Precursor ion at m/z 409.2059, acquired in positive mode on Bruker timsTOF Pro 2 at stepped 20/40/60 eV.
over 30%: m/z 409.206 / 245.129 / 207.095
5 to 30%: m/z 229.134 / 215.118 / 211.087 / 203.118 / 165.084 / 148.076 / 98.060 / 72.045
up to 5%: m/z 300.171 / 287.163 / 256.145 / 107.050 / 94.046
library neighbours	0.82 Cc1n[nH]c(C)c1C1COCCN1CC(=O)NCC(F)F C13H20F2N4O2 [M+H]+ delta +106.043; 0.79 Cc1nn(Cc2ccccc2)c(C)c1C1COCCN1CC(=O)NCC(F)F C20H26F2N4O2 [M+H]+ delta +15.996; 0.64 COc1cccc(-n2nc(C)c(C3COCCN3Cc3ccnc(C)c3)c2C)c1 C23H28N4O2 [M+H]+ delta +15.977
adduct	[M+H]+
formula	C20H26F2N4O3
fragments	215.118 C13H15N2O+; 207.095 C8H13F2N2O2+; 203.118 C12H15N2O+; 98.060 C5H8NO+; 72.045 C3H6NO+
smiles	COc1cccc(-n2nc(C)c(C3COCCN3CC(=O)NCC(F)F)c2C)c1
